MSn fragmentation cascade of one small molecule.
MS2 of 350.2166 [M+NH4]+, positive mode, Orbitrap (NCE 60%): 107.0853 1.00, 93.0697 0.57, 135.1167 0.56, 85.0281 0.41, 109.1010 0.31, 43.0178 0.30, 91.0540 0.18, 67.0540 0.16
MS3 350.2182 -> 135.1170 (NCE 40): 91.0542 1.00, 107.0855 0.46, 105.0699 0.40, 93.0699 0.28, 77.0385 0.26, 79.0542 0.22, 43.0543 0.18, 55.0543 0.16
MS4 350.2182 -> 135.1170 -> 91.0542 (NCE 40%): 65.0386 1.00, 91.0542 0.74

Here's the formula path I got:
C16H32NO7+ -(C6H17NO7)-> C10H15+ -(C3H8)-> C7H7+
FORMULA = C16H28O7
CLASS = Lipids and lipid-like molecules > Prenol lipids > Terpene glycosides
SMILES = CC(C)C1=CCC(C)(O)C(OC2OC(CO)C(O)C(O)C2O)C1
